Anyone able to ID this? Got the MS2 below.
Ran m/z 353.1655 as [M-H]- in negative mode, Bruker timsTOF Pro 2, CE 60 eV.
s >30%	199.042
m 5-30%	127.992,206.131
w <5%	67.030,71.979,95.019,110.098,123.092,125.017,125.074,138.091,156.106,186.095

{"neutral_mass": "354.1726", "precursor_ion": "C16H25N4O3S-", "fragments": "127.992 C3H2N3OS-", "formula": "C16H26N4O3S", "rdbe": "6", "groups": "amide; thioether", "smiles": "O=C(CSc1n[nH]c(=O)n1CC1CCCO1)NC1CCCCCC1"}
